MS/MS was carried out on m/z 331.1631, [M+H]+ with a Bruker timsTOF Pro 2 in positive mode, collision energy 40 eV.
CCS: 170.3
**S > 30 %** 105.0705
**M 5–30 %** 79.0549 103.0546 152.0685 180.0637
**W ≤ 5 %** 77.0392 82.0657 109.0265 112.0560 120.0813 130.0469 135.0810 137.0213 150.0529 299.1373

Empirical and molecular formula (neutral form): C16H21F3N2O2
Can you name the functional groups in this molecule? amide, methoxy, tertiary amine, benzene ring, pyrrolidine, trifluoromethyl
Identify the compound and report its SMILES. COCc1cccc(CNC(=O)C2CN(C)CC2C(F)(F)F)c1
